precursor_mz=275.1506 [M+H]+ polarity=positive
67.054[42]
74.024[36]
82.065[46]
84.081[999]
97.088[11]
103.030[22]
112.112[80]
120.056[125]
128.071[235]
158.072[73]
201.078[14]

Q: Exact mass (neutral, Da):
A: 274.1430
Q: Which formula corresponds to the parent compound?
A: C14H18N4O2
Q: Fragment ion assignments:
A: 158.072 C9H8N3+; 128.071 C6H10NO2+; 120.056 C6H6N3+; 112.112 C7H14N+; 84.081 C5H10N+; 82.065 C5H8N+; 74.024 C2H4NO2+; 67.054 C5H7+
Q: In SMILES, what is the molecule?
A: CCOC(=O)N1CCC(Nc2ncccc2C#N)CC1
Q: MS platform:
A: Bruker timsTOF Pro 2
Q: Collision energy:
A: 40 eV
Q: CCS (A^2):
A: 165.4
